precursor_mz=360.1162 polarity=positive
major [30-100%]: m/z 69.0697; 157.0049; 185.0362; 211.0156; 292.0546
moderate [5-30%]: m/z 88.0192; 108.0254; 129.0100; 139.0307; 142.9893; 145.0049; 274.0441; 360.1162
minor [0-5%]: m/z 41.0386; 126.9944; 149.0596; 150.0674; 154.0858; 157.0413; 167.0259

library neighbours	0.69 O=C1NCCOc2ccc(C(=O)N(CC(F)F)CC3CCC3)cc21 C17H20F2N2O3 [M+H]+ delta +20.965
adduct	[M+H]+
candidate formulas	C17H20ClF2NO3 (-2.9 ppm), C12H17N5O8 (+3.4 ppm), C12H17F4N3O5 (-4.2 ppm); 48 CHNOPSFCl formulas within 5 ppm
formula	C17H20ClF2NO3
fragments	292.0546 C12H13ClF2NO3+, 185.0362 C9H10ClO2+, 157.0049 C7H6ClO2+
groups	amide; benzene ring; aryl chloride
smiles	O=C(c1cc(Cl)c2c(c1)OCCCO2)N(CC(F)F)CC1CCC1
instrument	Orbitrap ID-X
collision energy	NCE 30%
